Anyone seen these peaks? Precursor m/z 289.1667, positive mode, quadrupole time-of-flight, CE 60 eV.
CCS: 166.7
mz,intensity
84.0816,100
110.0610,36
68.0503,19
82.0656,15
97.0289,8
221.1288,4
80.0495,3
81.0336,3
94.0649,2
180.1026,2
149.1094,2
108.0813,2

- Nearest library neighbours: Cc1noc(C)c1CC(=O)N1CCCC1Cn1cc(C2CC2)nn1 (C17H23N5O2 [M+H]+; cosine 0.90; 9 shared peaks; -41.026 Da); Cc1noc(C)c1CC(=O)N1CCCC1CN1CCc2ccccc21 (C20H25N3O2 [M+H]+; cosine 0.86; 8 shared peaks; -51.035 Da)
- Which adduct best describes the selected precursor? [M+H]+
- Neutral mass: 288.1586
- Candidate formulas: C7H22ClFN8O (+1.8 ppm), C15H20N4O2 (+2.8 ppm), C15H28OS2 (+4.4 ppm), C8H17FN10O (+8.1 ppm), C12H24N4O2S (-8.9 ppm); 16 CHNOPSFCl formulas within 10 ppm
- Which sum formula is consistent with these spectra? C15H20N4O2
- Can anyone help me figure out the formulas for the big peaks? 110.0610 C6H8NO+; 84.0816 C5H10N+; 68.0503 C4H6N+
- Substructures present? amide, pyrrolidine, pyrazole
- Please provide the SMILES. Cc1noc(C)c1CC(=O)N1CCCC1Cn1cccn1
